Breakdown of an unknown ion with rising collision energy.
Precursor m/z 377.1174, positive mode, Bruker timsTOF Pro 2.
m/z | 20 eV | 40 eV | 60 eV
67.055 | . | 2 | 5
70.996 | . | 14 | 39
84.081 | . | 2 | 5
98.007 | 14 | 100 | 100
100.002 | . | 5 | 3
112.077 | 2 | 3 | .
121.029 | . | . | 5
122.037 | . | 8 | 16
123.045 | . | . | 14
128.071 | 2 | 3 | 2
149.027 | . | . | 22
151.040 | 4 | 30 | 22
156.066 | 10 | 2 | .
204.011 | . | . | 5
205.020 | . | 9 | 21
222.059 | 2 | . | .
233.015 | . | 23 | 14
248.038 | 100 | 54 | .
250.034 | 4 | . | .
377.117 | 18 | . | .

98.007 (C4H4NS+) becomes the base peak at high energy, while 248.038 (C12H10NO3S+) holds that role at low energy.
ADDUCT	[M+H]+
FRAGMENTS	248.038 C12H10NO3S+; 205.020 C10H7NO2S+; 151.040 C8H7O3+; 123.045 C7H7O2+; 122.037 C7H6O2+; 98.007 C4H4NS+
FORMULA	C18H20N2O5S
SMILES	COc1cc(C(=O)N2CCC(C(=O)O)CC2)ccc1OCc1cscn1
